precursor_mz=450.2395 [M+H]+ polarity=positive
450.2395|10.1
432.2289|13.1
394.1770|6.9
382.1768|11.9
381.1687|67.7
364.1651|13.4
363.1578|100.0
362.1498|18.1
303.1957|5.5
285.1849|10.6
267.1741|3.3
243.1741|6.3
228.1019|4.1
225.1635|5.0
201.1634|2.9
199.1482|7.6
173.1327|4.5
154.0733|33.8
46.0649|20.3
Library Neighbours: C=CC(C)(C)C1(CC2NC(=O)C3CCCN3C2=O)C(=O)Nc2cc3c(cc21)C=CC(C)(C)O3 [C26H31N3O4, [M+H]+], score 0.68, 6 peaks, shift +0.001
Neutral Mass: 449.2315
Formula: C26H31N3O4
Precursor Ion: C26H32N3O4+
Fragments: 432.2289 C26H30N3O3+; 381.1687 C21H23N3O4+; 364.1651 C21H22N3O3+; 362.1498 C21H20N3O3+; 154.0733 C7H10N2O2+
Instrument: Orbitrap ID-X
Collision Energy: 20% (normalized)
